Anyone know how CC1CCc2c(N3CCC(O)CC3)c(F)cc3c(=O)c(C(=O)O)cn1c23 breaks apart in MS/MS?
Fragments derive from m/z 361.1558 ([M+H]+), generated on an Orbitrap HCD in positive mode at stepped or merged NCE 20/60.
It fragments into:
# Dominant, 30-100%
361.155
# Intermediate, 5-30%
343.145 325.134 301.098 283.087 275.082 257.072 229.040 189.082 161.051
# Minor, 0-5%
271.087 215.098
